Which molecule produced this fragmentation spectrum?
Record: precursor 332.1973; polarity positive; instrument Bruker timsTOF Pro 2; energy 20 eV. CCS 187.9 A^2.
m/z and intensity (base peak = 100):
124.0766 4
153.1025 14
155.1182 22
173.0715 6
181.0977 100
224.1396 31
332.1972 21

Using [M+H]+, the arithmetic 332.1973 - 1.0073 gives 331.1900 Da for M.
There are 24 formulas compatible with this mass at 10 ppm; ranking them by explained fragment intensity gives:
C18H25N3O3 +1.3 ppm, 98%
C15H26FN3O4 -2.1 ppm, 97%
C12H26N7O2P +4.4 ppm, 97%
C11H22FN9O2 +6.0 ppm, 97%
C11H25N9OS -0.8 ppm, 94%
C18H25N3O3 (+1.3 ppm, RDBE 8) gives the best fit to the product ions.
Annotated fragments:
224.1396 C11H18N3O2+, loss of C7H8O
181.0977 C9H13N2O2+, loss of C9H13NO
173.0715 C10H9N2O+, loss of C8H17NO2
155.1182 C8H15N2O+, loss of C10H11NO2
153.1025 C8H13N2O+, loss of C10H13NO2
124.0766 C7H10NO+, loss of C11H16N2O2
The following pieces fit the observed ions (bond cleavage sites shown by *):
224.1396 *CCNC(=O)N1CCCC2C(=O)N(C)CC21
181.0977 *C(=O)N1CCCC2C(=O)N(C)CC21
155.1182 *N1CCCC2C(=O)N(C)CC21
153.1025 *N1CCCC2C(=O)N(C)CC21
Taken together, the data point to C1CCC2C(=O)N(C)CC2N1C(=O)NCCOc1cccc(C)c1 (C18H25N3O3).
